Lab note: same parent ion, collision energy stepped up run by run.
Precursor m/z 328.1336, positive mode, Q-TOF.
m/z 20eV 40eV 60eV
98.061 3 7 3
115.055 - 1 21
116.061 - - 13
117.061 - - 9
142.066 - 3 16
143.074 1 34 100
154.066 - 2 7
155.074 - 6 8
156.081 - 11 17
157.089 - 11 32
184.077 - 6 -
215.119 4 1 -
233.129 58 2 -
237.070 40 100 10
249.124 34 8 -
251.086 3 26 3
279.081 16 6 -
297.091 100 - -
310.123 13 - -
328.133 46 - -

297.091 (C13H17N2O4S+) is most intense at low collision energy but is overtaken by 143.074 (C10H9N+) at high collision energy.
How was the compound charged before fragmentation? [M+H]+
Predicted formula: C14H21N3O4S
Proposed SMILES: CNC(=O)CC1CN(c2ccc(S(=O)(=O)NC)cc2)CC1O
